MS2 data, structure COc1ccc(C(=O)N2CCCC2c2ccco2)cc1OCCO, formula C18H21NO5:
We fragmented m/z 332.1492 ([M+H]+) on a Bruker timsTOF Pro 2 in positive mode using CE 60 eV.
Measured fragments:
+++, over 30% at m/z 77.0395 [C6H5+],108.0212 [C6H4O2+],123.0447 [C7H7O2+],151.0403 [C8H7O3+].
++, 5 to 30% at m/z 65.0397 [C5H5+],80.0268 [C5H4O+],91.0549 [C7H7+],93.0341 [C6H5O+],95.0496 [C6H7O+],103.0548 [C8H7+],136.0164,195.0660 [C10H11O4+].
+, up to 5% at m/z 67.0551 [C5H7+],93.0702 [C7H9+].
